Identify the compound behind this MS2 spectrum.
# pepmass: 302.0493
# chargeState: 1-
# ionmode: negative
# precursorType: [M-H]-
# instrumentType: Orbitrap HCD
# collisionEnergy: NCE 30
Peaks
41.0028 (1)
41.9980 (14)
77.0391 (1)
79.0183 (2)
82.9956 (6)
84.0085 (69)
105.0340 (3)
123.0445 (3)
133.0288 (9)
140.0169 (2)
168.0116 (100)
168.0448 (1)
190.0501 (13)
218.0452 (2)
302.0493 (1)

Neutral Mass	303.0565
Precursor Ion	C15H12NO4S-
Fragments	190.0501 C10H8NO3-; 168.0116 C7H6NO2S-; 133.0288 C8H5O2-; 84.0085 C3H2NO2-; 41.9980 CNO-
Diagnostic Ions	41.9980 = cyanate
Formula	C15H13NO4S
Rdbe	10
Groups	amide; alcohol; furan; thiophene
Smiles	O=C(NCC(O)c1ccc(-c2ccco2)o1)c1cccs1
